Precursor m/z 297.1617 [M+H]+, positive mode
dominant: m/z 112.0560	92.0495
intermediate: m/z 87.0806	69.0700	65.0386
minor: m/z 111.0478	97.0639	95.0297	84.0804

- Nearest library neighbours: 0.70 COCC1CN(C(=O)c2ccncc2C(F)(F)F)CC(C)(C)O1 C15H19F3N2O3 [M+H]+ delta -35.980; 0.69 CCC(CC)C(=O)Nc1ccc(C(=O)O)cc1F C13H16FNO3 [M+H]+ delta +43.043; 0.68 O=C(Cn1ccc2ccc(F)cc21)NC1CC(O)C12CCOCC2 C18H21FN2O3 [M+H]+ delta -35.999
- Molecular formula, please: C15H21FN2O3
- Annotated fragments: 112.0560 C6H7FN+; 92.0495 C6H6N+; 87.0806 C5H11O+
- Substructures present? ester, amide, methoxy, secondary amine, benzene ring, aryl fluoride
- Structure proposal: CCC(C)(CC(=O)OC)NCC(=O)Nc1ccccc1F
- Instrument: Bruker timsTOF Pro 2
- CE: 60 eV
- Collision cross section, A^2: 169.6
